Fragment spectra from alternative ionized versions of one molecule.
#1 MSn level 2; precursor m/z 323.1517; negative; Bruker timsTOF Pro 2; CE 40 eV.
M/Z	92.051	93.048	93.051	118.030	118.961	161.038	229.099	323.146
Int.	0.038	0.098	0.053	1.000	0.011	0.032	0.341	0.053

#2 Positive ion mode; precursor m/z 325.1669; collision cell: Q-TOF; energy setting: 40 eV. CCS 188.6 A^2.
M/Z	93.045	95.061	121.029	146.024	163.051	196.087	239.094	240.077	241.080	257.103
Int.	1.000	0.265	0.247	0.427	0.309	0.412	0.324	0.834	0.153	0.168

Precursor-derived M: 324.1590 from 323.1517 as [M-H]-, 324.1596 from 325.1669 as [M+H]+.
Give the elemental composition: C18H20N4O2
Assign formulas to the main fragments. from the [M+H]+ precursor, 240.077 C13H10N3O2+, 239.094 C13H11N4O+, 196.087 C12H10N3+, 146.024 C8H4NO2+, 93.045 C5H5N2+
Connectivity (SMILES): Cc1nccc(C(=O)Nc2ccc(C(=O)NC3CCCC3)cc2)n1
